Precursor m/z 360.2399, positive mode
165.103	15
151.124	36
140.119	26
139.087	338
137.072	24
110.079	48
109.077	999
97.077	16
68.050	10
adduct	[M+H]+
candidate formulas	C14H32F3N5S (-1.2 ppm), C19H29N5O2 (+1.4 ppm), C17H34N3O3P (-3.2 ppm), C19H34FNO2S (+8.9 ppm); 20 CHNOPSFCl formulas within 10 ppm
formula	C19H29N5O2
smiles	Cc1nnc(C2CCCN(C(=O)Cc3c(C)nn(C(C)C)c3C)C2C)o1
instrument	Bruker timsTOF Pro 2
collision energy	60 eV
ccs	184.9
